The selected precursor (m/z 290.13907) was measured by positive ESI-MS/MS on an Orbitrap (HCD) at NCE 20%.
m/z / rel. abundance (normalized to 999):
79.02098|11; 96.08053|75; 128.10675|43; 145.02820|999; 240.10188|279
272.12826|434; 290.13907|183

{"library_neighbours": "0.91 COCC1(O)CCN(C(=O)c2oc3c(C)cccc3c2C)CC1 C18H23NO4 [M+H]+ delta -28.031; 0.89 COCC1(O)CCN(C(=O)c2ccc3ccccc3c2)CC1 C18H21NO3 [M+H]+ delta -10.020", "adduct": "[M+H]+", "formula": "C16H19NO4", "fragments": "272.12826 C16H18NO3+, 240.10188 C15H14NO2+, 145.02820 C9H5O2+, 128.10675 C7H14NO+, 96.08053 C6H10N+", "rdbe": "8", "smiles": "C1CN(C(=O)c2coc3ccccc23)CCC1(O)COC"}
